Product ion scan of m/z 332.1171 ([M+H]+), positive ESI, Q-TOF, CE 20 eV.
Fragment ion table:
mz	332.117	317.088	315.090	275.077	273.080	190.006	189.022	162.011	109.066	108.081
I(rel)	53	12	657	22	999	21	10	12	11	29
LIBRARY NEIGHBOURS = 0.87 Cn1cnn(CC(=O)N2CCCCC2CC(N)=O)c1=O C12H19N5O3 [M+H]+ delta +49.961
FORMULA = C17H18ClN3O2
FRAGMENTS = 315.090 C17H16ClN2O2+; 273.080 C15H14ClN2O+
NEUTRAL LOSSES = H3N (ammonia) to 315.090
GROUPS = amide, benzene ring, pyridine, piperidine, aryl chloride
SMILES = NC(=O)CC1CCCCN1C(=O)c1nc2ccccc2cc1Cl
